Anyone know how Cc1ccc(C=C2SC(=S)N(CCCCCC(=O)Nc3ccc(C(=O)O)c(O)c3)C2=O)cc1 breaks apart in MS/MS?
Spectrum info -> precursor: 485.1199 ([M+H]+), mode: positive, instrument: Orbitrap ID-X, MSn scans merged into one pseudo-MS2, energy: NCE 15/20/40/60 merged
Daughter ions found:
53.0386  24 [C4H5+]
69.0698  22 [C5H9+]
80.0494  67 [C5H6N+]
136.0393  100 [C7H6NO2+]
149.0420  41 [C9H9S+]
175.0504  99
236.0202  62 [C11H10NOS2+]
332.0774  91 [C17H18NO2S2+]
